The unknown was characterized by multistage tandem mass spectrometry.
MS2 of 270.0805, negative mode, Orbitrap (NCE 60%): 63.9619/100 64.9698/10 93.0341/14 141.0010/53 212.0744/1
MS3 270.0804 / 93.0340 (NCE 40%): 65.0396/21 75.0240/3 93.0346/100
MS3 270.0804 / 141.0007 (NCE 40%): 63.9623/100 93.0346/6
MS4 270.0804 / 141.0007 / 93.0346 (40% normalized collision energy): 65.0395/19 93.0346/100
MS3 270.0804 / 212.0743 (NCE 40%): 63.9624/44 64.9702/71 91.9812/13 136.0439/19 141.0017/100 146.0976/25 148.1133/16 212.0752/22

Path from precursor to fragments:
C12H16NO4S-, minus C6H11NO3S gives C6H5O-
C12H16NO4S-, minus C6H11NO2 gives C6H5O2S-, minus OS gives C6H5O-
C12H16NO4S-, minus C2H2O2 gives C10H14NO2S-
- What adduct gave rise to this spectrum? [M-H]-
- Determine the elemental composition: C12H17NO4S
- Molecular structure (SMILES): CC(C)CN(CC(=O)O)S(=O)(=O)c1ccccc1
